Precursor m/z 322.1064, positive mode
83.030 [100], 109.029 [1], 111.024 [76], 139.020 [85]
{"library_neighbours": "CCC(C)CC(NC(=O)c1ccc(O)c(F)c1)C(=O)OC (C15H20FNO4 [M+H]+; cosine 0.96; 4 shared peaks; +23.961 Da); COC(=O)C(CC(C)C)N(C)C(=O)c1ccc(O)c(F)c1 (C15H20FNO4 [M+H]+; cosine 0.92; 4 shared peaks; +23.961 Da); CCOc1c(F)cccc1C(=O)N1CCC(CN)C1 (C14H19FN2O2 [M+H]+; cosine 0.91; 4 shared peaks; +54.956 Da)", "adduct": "[M+H]+", "formula": "C14H15F4NO3", "precursor_ion": "C14H16F4NO3+", "rdbe": "6", "smiles": "COC1(C(F)(F)F)CCCN(C(=O)c2cccc(O)c2F)C1", "name": "2-fluoro-3-[3-methoxy-3-(trifluoromethyl)piperidine-1-carbonyl]phenol", "instrument": "Bruker timsTOF Pro 2", "collision_energy": "60 eV", "ccs": "162.5"}
